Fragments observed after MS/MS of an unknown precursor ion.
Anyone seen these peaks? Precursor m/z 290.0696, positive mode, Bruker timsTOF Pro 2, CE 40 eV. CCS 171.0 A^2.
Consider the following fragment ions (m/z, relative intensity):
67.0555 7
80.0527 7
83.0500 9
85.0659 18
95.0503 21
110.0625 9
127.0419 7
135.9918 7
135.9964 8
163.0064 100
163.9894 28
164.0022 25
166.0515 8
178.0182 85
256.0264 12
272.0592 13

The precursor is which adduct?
[M+H]+
Provide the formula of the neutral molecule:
C14H12ClN3O2
What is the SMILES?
N#Cc1ccc(-c2nnc(C3CCCOC3)o2)cc1Cl
